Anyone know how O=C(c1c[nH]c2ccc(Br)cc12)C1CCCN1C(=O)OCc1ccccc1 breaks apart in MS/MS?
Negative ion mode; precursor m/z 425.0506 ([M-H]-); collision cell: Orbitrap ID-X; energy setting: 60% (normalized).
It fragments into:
78.918:100 193.961:3 217.961:7 220.948:9 221.956:2 244.972:18 260.967:2 288.999:2
